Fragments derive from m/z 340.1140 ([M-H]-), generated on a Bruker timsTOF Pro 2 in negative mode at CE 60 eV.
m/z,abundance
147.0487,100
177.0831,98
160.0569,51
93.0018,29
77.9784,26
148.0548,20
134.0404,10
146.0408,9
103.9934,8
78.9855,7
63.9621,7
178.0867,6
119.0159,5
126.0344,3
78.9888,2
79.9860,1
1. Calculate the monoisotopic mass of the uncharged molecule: 341.1209
2. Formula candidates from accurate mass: C15H20FN3O3S (+1.0 ppm), C13H22F3N3S2 (+1.6 ppm), C9H21FN7O2PS (+4.0 ppm), C15H23ClF3NS (+6.1 ppm); 63 CHNOPSFCl formulas within 10 ppm
3. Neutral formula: C15H20FN3O3S
4. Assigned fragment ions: 177.0831 C10H10FN2-; 160.0569 C10H7FN-; 93.0018 C2H5O2S-
5. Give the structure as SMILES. CC(CS(C)(=O)=O)NC(=O)NCCc1c[nH]c2ccc(F)cc12
